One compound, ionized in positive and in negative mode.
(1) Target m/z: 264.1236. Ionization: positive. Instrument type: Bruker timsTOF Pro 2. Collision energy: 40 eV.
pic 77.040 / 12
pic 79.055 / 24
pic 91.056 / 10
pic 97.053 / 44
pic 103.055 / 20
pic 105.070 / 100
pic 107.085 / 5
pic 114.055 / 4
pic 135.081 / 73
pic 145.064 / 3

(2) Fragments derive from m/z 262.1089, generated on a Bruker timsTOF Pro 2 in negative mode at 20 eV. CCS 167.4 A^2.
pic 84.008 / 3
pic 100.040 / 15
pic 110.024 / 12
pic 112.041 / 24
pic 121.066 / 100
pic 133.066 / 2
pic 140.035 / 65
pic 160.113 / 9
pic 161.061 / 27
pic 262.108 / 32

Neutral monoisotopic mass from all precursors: 263.1163 from 264.1236 as [M+H]+, 263.1162 from 262.1089 as [M-H]-.
Formula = C14H17NO4
Fragments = from the [M+H]+ precursor, 135.081 C9H11O+, 105.070 C8H9+, 103.055 C8H7+, 97.053 C5H7NO+, 79.055 C6H7+
Smiles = Cc1ccc(C)c(OCC(=O)NC2(C(=O)O)CC2)c1
